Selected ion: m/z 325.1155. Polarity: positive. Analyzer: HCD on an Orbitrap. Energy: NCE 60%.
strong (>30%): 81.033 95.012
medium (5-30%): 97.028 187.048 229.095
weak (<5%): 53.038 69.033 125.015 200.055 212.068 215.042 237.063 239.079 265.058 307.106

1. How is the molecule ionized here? [M+H]+
2. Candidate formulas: C15H26Cl2OS (+0.3 ppm), C16H15F3N2O2 (-1.0 ppm), C11H16ClF3N6 (+1.6 ppm), C10H21Cl2F3N4 (-4.1 ppm), C13H16F4N2O3 (-4.6 ppm); 32 CHNOPSFCl formulas within 5 ppm
3. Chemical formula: C16H15F3N2O2
4. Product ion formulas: 237.063 C12H8F3N2+; 229.095 C11H12F3N2+; 200.055 C9H7F3N2+; 187.048 C8H6F3N2+; 97.028 C5H5O2+; 95.012 C5H3O2+; 69.033 C4H5O+; 53.038 C4H5+
5. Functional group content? amide; aniline nitrogen; benzene ring; pyrrolidine; furan; trifluoromethyl
6. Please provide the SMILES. O=C(Nc1cc(C(F)(F)F)ccc1N1CCCC1)c1ccco1
7. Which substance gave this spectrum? N-[2-(1-pyrrolidinyl)-5-(trifluoromethyl)phenyl]-2-furamide
